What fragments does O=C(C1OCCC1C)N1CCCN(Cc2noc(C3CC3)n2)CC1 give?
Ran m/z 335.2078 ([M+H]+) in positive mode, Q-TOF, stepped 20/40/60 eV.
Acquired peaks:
abundant, 30-100% at m/z 182.1185 [C10H16NO2+]	225.1610 [C12H21N2O2+]	335.2079 [C17H27N4O3+].
less abundant, 5-30% at m/z 85.0656 [C5H9O+]	98.0609 [C5H8NO+]	113.1082 [C6H13N2+]	170.1189 [C9H16NO2+].
low abundance, 0-5% at m/z 112.1005 [C6H12N2+]	197.1657 [C11H21N2O+].
